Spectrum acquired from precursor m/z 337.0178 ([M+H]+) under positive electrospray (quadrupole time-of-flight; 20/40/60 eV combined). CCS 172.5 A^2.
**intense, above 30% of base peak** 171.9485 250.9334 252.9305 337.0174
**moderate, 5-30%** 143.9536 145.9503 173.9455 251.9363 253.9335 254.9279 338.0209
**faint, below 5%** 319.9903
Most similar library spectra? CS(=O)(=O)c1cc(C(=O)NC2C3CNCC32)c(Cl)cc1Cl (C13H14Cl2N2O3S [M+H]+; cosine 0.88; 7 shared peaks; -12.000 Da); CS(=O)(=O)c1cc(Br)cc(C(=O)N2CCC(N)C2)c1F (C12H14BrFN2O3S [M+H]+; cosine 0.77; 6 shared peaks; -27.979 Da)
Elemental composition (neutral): C12H14Cl2N2O3S
Assign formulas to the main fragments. 319.9903 C12H12Cl2NO3S+; 250.9334 C8H5Cl2O3S+; 171.9485 C7H2Cl2O+
Groups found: amide; sulfone; primary amine; benzene ring; pyrrolidine; aryl chloride
Deduced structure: CS(=O)(=O)c1cc(C(=O)N2CCC(N)C2)c(Cl)cc1Cl
